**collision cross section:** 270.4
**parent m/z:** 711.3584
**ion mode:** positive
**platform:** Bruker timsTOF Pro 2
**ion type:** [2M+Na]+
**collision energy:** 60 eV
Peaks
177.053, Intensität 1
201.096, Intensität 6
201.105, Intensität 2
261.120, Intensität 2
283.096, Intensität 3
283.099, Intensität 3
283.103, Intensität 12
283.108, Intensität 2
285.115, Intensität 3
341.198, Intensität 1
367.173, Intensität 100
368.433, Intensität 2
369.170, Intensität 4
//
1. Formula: C18H24N4O3
2. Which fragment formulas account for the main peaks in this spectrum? 367.173 C18H24N4NaO3+
3. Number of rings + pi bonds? 9
4. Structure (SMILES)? c1ccc(N2CCN(C(=O)CCc3nc(C(C)C)no3)CC2)c(O)c1
